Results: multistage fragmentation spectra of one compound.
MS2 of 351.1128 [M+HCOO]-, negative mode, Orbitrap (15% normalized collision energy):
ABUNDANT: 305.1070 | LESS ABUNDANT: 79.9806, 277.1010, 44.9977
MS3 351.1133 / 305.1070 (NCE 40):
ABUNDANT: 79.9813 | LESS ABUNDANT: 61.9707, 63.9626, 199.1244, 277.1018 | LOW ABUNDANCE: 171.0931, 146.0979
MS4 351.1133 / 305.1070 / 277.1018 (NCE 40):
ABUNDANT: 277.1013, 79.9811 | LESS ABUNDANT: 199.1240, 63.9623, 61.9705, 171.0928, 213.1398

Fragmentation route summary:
C15H19N4O4S-, minus CH2O2 gives C14H17N4O2S-, minus N2 gives C14H17N2O2S-
What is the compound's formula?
C14H18N4O2S
Report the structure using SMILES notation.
NS(=O)(=O)CCc1cn(-c2cccc3c2CCCC3)nn1
